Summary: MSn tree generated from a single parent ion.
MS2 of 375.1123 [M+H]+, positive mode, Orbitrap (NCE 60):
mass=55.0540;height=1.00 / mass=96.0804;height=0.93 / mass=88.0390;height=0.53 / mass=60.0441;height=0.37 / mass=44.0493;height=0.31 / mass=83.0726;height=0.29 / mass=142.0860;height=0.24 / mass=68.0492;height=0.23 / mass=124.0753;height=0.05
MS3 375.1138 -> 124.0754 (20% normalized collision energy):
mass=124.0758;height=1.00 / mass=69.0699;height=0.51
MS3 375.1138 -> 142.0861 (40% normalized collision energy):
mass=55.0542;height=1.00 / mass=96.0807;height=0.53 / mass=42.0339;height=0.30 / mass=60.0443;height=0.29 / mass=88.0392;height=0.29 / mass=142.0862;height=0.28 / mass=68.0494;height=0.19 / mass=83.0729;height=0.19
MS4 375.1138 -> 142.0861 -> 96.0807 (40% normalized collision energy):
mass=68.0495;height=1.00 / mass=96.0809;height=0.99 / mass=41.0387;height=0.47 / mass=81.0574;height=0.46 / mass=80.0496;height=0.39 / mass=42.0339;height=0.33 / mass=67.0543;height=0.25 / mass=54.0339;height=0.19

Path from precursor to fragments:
C16H24ClN2O4S+ -(C9H14ClNO3S)-> C7H10NO+
C16H24ClN2O4S+ -(C9H12ClNO2S)-> C7H12NO2+ -(CH2O2)-> C6H10N+
{"formula": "C16H23ClN2O4S", "smiles": "CC(C)c1ccc(Cl)c(S(=O)(=O)NC2CCN(CC(=O)O)CC2)c1"}
